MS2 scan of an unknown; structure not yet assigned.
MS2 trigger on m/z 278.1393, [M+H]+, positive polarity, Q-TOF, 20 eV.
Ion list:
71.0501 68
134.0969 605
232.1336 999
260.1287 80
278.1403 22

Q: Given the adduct [M+H]+, what is the neutral mass? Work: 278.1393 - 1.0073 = 277.1320 Da.
10 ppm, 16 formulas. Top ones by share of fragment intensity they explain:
C8H19N7O2S -0.3 ppm, 65%
C15H19NO4 +2.2 ppm, 100%
C9H20N5O3P +5.9 ppm, 100%
C13H16FN5O -6.7 ppm, 95%
C8H16FN7O3 +7.8 ppm, 100%
Result: C15H19NO4 (+2.2 ppm, RDBE 7). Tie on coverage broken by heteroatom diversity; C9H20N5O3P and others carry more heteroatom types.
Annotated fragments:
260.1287 C15H18NO3+, loss of water (H2O)
232.1336 C14H18NO2+, loss of formic acid (or H2O + CO) (CH2O2)
134.0969 C9H12N+, loss of C6H8O4
71.0501 C4H7O+, loss of C11H13NO3
Cleavage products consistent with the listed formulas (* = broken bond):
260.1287 *C(=O)C(C)(CNC(=O)C1CCCO1)c1ccccc1
232.1336 *C(C)(CNC(=O)C1CCCO1)c1ccccc1
134.0969 *NCC(*)(C)c1ccccc1
71.0501 *C1CCCO1
Our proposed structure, CC(CNC(=O)C1CCCO1)(C(=O)O)c1ccccc1, matches the formula C15H19NO4.
